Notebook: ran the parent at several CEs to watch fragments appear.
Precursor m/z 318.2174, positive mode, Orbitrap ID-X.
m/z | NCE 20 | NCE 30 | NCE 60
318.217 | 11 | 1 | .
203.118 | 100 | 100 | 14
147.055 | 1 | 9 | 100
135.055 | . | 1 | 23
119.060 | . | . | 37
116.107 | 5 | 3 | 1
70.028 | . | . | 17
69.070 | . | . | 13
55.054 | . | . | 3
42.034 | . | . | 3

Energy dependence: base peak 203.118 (C12H15N2O+) at low CE -> 147.055 (C8H7N2O+) at high CE.
ADDUCT	[M+H]+
FRAGMENTS	203.118 C12H15N2O+; 147.055 C8H7N2O+; 135.055 C7H7N2O+; 119.060 C7H7N2+; 70.028 C3H4NO+; 69.070 C5H9+
FORMULA	C18H27N3O2
SMILES	CC1COCCN(C(=O)Nc2ccccc2N2CCCCC2)C1
